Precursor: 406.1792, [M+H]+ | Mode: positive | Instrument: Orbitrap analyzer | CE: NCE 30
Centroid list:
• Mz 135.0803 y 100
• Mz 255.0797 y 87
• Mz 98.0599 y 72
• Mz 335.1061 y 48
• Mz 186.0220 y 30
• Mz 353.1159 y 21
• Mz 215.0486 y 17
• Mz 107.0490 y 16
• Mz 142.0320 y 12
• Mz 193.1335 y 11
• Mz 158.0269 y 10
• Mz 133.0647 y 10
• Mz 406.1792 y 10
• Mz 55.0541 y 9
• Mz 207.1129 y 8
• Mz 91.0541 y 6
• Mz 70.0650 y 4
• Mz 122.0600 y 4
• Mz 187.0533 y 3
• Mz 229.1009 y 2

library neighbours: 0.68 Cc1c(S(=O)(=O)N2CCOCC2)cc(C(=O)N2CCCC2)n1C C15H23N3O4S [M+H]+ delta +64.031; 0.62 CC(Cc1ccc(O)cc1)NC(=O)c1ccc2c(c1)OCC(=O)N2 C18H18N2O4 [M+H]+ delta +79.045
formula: C20H27N3O4S
precursor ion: C20H28N3O4S+
fragments: 335.1061 C16H19N2O4S+, 255.0797 C11H15N2O3S+, 186.0220 C7H8NO3S+, 135.0803 C9H11O+, 98.0599 C5H8NO+
rdbe: 9
smiles: CCOc1ccc(CNS(=O)(=O)c2cc(C(=O)N3CCCC3)n(C)c2C)cc1
name: N-[(4-ETHOXYPHENYL)METHYL]-1,2-DIMETHYL-5-(PYRROLIDINE-1-CARBONYL)-1H-PYRROLE-3-SULFONAMIDE
